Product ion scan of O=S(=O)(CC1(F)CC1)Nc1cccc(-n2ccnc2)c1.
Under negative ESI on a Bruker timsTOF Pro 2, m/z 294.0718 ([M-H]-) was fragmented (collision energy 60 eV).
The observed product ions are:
strong (>30%): 156.056 158.072
medium (5-30%): 67.030 107.061 115.031 129.046
weak (<5%): 131.062
